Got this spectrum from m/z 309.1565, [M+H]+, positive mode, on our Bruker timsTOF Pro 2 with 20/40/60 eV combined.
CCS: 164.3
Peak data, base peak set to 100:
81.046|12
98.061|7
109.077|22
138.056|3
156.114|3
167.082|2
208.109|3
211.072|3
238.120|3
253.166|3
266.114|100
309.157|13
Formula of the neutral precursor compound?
C14H20N4O4
Which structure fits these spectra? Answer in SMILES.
C1(C(=O)N2CC(OCc3nc(CC)no3)C2)CC(=O)N(C)C1
